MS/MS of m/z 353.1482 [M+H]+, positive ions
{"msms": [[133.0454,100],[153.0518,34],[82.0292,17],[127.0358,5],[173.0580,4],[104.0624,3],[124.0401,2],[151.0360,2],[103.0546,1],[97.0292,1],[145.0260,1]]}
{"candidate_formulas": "C14H21N6O3P (-1.0 ppm), C20H23ClF2O (+1.1 ppm), C18H19F3N2O2 (+3.0 ppm), C13H20ClF3N6 (+5.4 ppm), C17H27ClF2OS (-8.5 ppm); 77 CHNOPSFCl formulas within 10 ppm", "formula": "C18H19F3N2O2", "fragments": "173.0580 C9H8F3+, 127.0358 C7H5F2+, 104.0624 C8H8+, 82.0292 C4H4NO+", "smiles": "Cc1noc(C)c1C(=O)N(C1CC1)C(C)c1cccc(C(F)(F)F)c1", "instrument": "Bruker timsTOF Pro 2", "collision_energy": "60 eV", "ccs": "175.8"}
